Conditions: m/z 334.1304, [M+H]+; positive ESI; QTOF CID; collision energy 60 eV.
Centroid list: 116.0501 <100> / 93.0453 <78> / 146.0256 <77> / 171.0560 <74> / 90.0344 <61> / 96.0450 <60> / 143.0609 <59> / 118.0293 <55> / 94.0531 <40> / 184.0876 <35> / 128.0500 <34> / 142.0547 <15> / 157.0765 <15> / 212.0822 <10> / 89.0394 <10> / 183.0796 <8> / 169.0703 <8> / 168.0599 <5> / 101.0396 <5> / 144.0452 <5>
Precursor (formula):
C18H16N5O2+
What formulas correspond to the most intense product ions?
212.0822 C12H10N3O+; 184.0876 C11H10N3+; 146.0256 C8H4NO2+; 118.0293 C7H4NO+; 94.0531 C5H6N2+; 93.0453 C5H5N2+; 90.0344 C6H4N+; 89.0394 C7H5+
Neutral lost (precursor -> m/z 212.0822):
C6H6N2O
Q: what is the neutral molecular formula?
C18H15N5O2
Total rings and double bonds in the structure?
14
Q: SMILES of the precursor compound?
C(=O)(Nc1cccc(C(=O)Nc2ccccn2)c1)c1ccnc(C)n1
